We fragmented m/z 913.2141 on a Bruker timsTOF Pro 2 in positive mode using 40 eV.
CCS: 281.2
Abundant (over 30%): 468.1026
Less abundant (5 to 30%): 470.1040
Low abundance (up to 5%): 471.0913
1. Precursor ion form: [2M+Na]+
2. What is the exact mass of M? 445.1130
3. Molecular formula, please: C21H23N3O4S2
